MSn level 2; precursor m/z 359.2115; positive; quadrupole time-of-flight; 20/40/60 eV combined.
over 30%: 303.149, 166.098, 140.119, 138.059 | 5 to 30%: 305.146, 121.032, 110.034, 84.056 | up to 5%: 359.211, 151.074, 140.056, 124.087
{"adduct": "[M+H]+", "fragments": "303.149 C12H23N4O3S+; 166.098 C8H12N3O+; 140.119 C7H14N3+; 138.059 C4H12NO2S+; 121.032 C4H9O2S+", "neutral_losses": "C4H8 (butene) to 303.149", "formula": "C16H30N4O3S", "rdbe": "4", "groups": "urea, pyrazole", "smiles": "CCS(=O)(=O)CCNC(=O)Nc1cc(C(C)(C)C)nn1C(C)(C)C"}
